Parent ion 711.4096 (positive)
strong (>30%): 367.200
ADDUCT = [2M+Na]+
FORMULA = C20H28N2O3
FRAGMENTS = 367.200 C20H28N2NaO3+
RDBE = 8
INSTRUMENT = Bruker timsTOF Pro 2
COLLISION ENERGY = 60 eV
CCS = 264.7
